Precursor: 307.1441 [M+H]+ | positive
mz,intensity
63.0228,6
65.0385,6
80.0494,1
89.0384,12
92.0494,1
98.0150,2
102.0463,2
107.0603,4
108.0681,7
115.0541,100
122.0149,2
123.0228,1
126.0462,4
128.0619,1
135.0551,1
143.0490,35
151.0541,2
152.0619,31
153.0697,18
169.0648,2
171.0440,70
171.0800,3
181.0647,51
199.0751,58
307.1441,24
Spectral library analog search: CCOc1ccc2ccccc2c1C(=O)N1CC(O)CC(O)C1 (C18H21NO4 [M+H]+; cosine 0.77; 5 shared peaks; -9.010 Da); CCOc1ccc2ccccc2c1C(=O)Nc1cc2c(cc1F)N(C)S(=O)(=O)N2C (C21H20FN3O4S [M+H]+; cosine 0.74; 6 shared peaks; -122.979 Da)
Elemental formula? C19H18N2O2
Annotated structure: CCOc1ccc2ccccc2c1C(=O)NCc1cccnc1
Instrument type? Orbitrap ID-X, MSn scans merged into one pseudo-MS2
CE: merged NCE 20/30/40/60
